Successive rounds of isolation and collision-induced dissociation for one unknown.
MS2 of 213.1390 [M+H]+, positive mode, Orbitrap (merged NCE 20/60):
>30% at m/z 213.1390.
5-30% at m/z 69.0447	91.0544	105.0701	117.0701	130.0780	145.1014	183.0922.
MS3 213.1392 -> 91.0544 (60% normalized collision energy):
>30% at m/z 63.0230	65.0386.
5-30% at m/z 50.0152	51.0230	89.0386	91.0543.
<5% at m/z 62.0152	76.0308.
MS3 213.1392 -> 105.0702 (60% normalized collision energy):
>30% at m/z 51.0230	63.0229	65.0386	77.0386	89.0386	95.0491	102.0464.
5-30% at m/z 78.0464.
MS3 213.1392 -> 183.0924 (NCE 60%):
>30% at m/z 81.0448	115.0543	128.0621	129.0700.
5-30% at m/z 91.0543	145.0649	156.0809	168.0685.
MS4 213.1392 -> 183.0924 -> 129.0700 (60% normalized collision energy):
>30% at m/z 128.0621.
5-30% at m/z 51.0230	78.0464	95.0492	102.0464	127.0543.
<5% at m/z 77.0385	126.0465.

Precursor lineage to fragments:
C14H17N2+ -(C7H10N2)-> C7H7+
C14H17N2+ -(C6H8N2)-> C8H9+
C14H17N2+ -(C2H6)-> C12H11N2+ -(C2H2N2)-> C10H9+
formula: C14H16N2
smiles: CCC1(c2cnc[nH]2)Cc2ccccc2C1
name: Atipamezole
